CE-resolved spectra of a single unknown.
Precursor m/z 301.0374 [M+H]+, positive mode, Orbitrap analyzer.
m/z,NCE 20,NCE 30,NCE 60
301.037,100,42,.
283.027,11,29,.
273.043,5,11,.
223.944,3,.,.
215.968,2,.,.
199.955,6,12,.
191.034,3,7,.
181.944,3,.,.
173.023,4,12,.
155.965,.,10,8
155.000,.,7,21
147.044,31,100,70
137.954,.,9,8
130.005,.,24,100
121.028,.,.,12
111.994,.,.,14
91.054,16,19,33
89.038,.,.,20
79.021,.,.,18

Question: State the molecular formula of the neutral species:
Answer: C15H9ClN2O3
Question: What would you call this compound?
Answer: N-(5-chloro-2-pyridinyl)-4-oxo-4H-chromene-2-carboxamide
Question: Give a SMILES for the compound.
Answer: O=C(Nc1ccc(Cl)cn1)c1cc(=O)c2ccccc2o1
